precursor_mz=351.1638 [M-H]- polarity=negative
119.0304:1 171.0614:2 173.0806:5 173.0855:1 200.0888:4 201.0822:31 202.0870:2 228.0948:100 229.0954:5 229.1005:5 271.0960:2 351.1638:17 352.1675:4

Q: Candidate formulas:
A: C8H24F3N8O2P (-0.3 ppm), C20H21FN4O (+3.2 ppm), C14H23F3N4O3 (-3.3 ppm), C21H30Cl2 (-3.9 ppm); 50 CHNOPSFCl formulas within 10 ppm
Q: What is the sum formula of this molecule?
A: C20H21FN4O
Q: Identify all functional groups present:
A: urea; benzene ring; aryl fluoride
Q: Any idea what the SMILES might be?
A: O=C(NC1CC=CCC1)N1CCc2nnc(-c3cccc(F)c3)cc2C1
Q: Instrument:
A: Bruker timsTOF Pro 2
Q: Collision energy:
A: 20/40/60 eV combined
Q: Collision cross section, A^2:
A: 193.4
